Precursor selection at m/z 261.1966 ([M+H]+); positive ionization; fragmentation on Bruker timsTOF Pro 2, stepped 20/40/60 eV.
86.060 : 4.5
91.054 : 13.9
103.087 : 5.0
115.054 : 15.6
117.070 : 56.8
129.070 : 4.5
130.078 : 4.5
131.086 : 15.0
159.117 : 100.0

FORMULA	C16H24N2O
FRAGMENTS	159.117 C12H15+, 117.070 C9H9+, 115.054 C9H7+
SMILES	CC(CN)C(=O)NC(C)c1ccc2c(c1)CCCC2
NAME	(2R)-3-amino-2-methyl-N-[(1R)-1-(5,6,7,8-tetrahydronaphthalen-2-yl)ethyl]propanamide
